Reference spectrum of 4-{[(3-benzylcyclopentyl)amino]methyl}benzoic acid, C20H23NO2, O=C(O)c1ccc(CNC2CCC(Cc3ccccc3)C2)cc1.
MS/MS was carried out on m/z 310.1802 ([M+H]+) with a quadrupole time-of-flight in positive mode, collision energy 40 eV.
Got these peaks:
77.0393:3[C6H5+] 81.0707:3[C6H9+] 91.0549:48[C7H7+] 107.0499:44[C7H7O+] 117.0706:5[C9H9+] 135.0451:100[C8H7O2+]
